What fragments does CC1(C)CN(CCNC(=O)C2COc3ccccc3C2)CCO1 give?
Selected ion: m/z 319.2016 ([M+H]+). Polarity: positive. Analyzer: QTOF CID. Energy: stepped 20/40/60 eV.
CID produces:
dominant, 30-100%: 98.060 [C5H8NO+]; 204.102 [C12H14NO2+]; 319.203 [C18H27N2O3+]
intermediate, 5-30%: 105.070 [C8H9+]; 107.050 [C7H7O+]; 116.108 [C6H14NO+]; 133.065 [C9H9O+]; 160.076 [C10H10NO+]
Ion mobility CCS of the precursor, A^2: 173.3
